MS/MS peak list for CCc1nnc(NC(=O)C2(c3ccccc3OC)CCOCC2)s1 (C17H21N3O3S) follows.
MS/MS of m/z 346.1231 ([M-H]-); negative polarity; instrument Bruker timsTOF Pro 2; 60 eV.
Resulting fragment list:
idx | M/Z | relative abundance | assignment
1 | 169.0775 | 100 | 
2 | 202.0880 | 97 | C12H12NO2-
3 | 183.0561 | 23 | 
4 | 199.0875 | 22 | 
5 | 182.0487 | 19 | 
6 | 227.0830 | 18 | 
7 | 169.0410 | 16 | 
8 | 183.0937 | 13 | 
9 | 157.0539 | 12 | C10H7NO-
10 | 158.0598 | 9 | 
11 | 172.0771 | 7 | C11H10NO-
12 | 68.0024 | 5 | 
13 | 144.0443 | 5 | 
14 | 173.0471 | 4 | C10H7NO2-
15 | 259.1094 | 4 | 
16 | 197.0722 | 4 | 
17 | 156.0827 | 4 | C11H10N-
18 | 181.0769 | 4 | 
19 | 142.0685 | 4 | 
20 | 171.0945 | 4 | 
Ion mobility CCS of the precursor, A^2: 183.9
